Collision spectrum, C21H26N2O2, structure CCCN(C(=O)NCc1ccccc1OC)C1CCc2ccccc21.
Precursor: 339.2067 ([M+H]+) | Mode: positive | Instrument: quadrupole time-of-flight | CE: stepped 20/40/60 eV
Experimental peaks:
91.055 46 C7H7+
93.071 4 C7H9+
115.055 19 C9H7+
117.071 100 C9H9+
121.066 64 C8H9O+
138.092 7 C8H12NO+
339.207 6 C21H27N2O2+
